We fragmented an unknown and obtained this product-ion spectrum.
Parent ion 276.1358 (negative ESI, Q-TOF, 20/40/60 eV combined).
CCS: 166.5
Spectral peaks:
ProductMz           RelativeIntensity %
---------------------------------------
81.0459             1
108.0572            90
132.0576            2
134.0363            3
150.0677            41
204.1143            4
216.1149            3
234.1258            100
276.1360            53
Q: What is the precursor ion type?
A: [M-H]-
Q: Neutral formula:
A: C14H19N3O3
Q: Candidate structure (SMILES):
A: CC(=O)Nc1cccnc1NC(=O)C1CCCOC1C
